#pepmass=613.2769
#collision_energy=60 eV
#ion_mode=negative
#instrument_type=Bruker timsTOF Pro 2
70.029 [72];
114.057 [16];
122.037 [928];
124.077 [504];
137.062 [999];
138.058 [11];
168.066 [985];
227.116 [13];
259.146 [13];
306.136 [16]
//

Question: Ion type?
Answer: [2M-H]-
Question: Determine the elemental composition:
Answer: C16H21NO5
Question: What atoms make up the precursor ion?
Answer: C32H41N2O10-
Question: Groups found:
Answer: carboxylic acid, amide, methoxy, benzene ring, pyrrolidine
Question: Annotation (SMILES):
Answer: COc1cc(C)ccc1OCCC(=O)N1CCC(C(=O)O)C1
Question: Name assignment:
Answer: 1-[3-(2-methoxy-4-methylphenoxy)propanoyl]pyrrolidine-3-carboxylic acid
